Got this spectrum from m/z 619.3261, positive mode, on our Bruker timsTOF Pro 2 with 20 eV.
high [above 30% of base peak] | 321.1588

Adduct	[2M+Na]+
Formula	C18H22N2O2
